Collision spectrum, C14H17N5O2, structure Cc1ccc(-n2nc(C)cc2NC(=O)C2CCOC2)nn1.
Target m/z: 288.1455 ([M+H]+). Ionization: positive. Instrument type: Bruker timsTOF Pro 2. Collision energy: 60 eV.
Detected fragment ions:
+++ (30-100%): 80.050 [C5H6N+] / 81.046 [C4H5N2+] / 81.058 [C5H7N+] / 82.053 [C4H6N2+] / 93.046 [C5H5N2+] / 95.061 [C5H7N2+] / 109.064 / 110.072 [C5H8N3+] / 122.072 [C6H8N3+] / 146.072 [C8H8N3+]
++ (5-30%): 78.035 [C5H4N+] / 135.067 / 148.087 [C8H10N3+] / 149.083 / 173.083 [C9H9N4+] / 190.109 [C9H12N5+]
Collision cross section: 165.8
